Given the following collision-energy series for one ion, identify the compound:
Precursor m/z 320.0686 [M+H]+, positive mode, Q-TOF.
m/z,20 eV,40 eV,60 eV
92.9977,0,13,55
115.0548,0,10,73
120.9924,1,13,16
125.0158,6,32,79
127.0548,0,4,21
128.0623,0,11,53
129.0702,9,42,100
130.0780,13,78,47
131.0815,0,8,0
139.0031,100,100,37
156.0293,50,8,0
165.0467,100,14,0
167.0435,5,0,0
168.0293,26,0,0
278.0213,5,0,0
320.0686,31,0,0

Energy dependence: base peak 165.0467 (C10H10Cl+) at low CE -> 129.0702 (C10H9+) at high CE.
Question: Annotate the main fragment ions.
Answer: 168.0293 C7H6NO4+; 165.0467 C10H10Cl+; 156.0293 C6H6NO4+; 139.0031 C6H3O4+; 130.0780 C10H10+; 129.0702 C10H9+; 128.0623 C10H8+; 127.0548 C10H7+
Question: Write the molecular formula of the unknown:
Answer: C16H14ClNO4
Question: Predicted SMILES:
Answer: O=C(O)c1coc(C(=O)NCC2(c3ccccc3Cl)CC2)c1
